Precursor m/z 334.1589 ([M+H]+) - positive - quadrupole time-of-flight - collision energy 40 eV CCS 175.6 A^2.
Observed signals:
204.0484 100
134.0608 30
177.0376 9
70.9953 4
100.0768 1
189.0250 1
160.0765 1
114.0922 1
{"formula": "C17H23N3O2S", "name": "{[2-(4-methoxyphenyl)-1,3-thiazol-4-yl]methyl}[(4-methylmorpholin-2-yl)methyl]amine", "smiles": "COc1ccc(-c2nc(CNCC3CN(C)CCO3)cs2)cc1"}
